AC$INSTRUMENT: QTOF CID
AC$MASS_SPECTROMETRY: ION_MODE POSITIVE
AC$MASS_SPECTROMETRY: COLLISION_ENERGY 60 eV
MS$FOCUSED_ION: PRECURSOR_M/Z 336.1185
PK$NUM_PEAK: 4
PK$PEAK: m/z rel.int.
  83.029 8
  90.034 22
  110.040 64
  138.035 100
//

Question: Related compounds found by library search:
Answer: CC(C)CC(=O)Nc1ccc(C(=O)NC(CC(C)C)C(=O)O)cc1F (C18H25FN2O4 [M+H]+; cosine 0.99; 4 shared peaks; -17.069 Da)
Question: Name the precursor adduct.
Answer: [M+H]+
Question: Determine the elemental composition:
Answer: C16H18FN3O2S
Question: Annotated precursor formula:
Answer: C16H19FN3O2S+
Question: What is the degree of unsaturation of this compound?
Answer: 9
Question: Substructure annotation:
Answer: amide; benzene ring; thiazole; aryl fluoride
Question: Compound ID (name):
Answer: 3-fluoro-N-(4-methyl-1,3-thiazol-2-yl)-4-(3-methylbutanamido)benzamide
Question: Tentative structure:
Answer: Cc1csc(NC(=O)c2ccc(NC(=O)CC(C)C)c(F)c2)n1
